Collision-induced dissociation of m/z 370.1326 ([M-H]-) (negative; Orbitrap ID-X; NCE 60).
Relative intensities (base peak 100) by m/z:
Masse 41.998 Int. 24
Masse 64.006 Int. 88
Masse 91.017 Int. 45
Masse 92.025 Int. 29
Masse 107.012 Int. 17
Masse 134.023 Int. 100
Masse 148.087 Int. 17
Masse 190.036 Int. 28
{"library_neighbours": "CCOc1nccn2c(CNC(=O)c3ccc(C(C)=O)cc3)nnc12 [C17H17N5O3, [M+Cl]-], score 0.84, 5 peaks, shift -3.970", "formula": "C18H21N5O2S", "diagnostic_ions": "41.998 = cyanate", "smiles": "n1nc2c(OCC)nccn2c1CNC(=O)C1(c2cccs2)CCCC1"}
